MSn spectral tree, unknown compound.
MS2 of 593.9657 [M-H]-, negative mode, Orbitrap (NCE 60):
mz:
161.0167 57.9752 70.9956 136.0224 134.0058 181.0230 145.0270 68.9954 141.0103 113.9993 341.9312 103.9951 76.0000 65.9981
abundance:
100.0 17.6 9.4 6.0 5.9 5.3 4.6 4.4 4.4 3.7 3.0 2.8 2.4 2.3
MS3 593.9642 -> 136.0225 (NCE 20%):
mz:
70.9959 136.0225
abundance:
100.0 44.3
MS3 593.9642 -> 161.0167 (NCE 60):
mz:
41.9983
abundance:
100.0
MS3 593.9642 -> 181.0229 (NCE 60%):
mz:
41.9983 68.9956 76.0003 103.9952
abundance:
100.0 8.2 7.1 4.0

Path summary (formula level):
C20H13Cl3F6N3O3S- -(C13H7Cl3F6N2O3)-> C7H6NS-
C20H13Cl3F6N3O3S- -(C15H10Cl3F4NOS)-> C5H3F2N2O2-
C20H13Cl3F6N3O3S- -(C15H9Cl3F3NOS)-> C5H4F3N2O2-
{"formula": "C20H14Cl3F6N3O3S", "smiles": "Cc1cc(C2=NOC(c3cc(Cl)c(Cl)c(Cl)c3)(C(F)(F)F)C2)sc1C(=O)NCC(=O)NCC(F)(F)F", "name": "Lotilaner"}
